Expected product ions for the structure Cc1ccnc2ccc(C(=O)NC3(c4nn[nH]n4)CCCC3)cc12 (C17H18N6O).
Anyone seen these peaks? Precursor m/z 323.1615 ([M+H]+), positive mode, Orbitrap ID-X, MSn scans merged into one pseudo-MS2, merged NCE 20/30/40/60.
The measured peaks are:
peak_list <- data.frame(mz_values = c(115.0541, 142.0651, 143.0729, 170.0601, 175.0629, 187.0866, 253.1335, 323.1612),
  intensity_values = c(27, 32, 78, 47, 18, 27, 100, 34),
  ion = c(NA, "C10H8N+", "C10H9N+", "C11H8NO+", NA, "C11H11N2O+", "C16H17N2O+", "C17H19N6O+"))
